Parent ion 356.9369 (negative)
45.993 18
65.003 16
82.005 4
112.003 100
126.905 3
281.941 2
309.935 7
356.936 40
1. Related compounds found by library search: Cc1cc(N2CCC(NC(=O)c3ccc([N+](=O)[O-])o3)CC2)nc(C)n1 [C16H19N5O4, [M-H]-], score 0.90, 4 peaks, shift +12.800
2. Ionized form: [M-H]-
3. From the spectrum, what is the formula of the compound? C11H7IN2O4
4. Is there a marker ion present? 126.905 = iodide
5. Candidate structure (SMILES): O=C(Nc1ccc(I)cc1)c1ccc([N+](=O)[O-])o1
6. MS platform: Orbitrap ID-X
7. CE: 20% (normalized)
